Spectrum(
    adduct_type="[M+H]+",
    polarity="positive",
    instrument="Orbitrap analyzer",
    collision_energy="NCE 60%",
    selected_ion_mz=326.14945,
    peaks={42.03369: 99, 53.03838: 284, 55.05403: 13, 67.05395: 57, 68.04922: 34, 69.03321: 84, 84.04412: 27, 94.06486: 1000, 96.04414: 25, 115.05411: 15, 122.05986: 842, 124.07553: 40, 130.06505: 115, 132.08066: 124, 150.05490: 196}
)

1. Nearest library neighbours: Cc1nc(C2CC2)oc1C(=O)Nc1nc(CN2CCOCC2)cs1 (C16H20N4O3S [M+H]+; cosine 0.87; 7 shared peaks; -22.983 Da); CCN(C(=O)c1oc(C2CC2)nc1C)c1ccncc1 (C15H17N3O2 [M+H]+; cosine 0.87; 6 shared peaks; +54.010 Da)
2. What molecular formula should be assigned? C18H19N3O3
3. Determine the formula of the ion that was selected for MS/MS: C18H20N3O3+
4. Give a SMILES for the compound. Cc1nc(C2CC2)oc1C(=O)N1Cc2ccccc2CC1C(N)=O
